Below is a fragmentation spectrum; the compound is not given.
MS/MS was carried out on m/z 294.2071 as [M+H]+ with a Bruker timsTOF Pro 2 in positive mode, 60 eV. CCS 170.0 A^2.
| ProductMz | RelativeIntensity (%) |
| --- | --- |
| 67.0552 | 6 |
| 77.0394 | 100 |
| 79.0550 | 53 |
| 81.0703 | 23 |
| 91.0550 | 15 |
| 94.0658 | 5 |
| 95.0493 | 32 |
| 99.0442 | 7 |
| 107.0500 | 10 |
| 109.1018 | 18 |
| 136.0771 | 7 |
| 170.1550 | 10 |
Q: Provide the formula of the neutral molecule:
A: C17H27NO3
Q: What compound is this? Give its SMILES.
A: C12(CCCCCC1)CN(C(=O)C1CC13CCOC3)CCO2
